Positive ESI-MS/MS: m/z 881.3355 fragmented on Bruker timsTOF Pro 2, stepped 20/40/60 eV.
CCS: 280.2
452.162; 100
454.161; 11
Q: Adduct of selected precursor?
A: [2M+Na]+
Q: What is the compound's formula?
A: C22H27N3O4S
Q: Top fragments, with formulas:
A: 452.162 C22H27N3NaO4S+
